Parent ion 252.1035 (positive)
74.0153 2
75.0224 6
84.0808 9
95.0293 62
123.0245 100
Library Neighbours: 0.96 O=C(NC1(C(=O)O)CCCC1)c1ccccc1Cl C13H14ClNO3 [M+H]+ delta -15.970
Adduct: [M+H]+
Formula: C13H14FNO3
Diagnostic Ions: 84.0808 = tetrahydropyridinium (piperidine type)
Rdbe: 7
Smiles: O=C(O)C1CCCCN1C(=O)c1ccc(F)cc1
Instrument: Bruker timsTOF Pro 2
Collision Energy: 40 eV
Ccs: 151.3
